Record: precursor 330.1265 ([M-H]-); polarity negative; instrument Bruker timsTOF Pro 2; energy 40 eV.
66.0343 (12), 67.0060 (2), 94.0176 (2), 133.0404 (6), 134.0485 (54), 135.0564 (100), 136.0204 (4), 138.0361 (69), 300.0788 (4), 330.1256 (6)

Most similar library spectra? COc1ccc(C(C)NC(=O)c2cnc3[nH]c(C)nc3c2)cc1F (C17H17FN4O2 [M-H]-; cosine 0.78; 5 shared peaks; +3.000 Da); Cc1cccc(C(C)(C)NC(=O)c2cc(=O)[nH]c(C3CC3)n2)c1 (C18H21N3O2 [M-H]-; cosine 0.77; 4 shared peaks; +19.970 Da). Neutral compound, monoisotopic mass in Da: 331.1332. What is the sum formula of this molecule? C17H18FN3O3. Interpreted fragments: 300.0788 C15H11FN3O3-, 138.0361 C7H5FNO-, 135.0564 C7H7N2O-, 134.0485 C7H6N2O-, 133.0404 C7H5N2O-. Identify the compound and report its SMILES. C(C)Oc1ccc(CNC(=O)c2cc(=O)[nH]c(C3CC3)n2)cc1F.
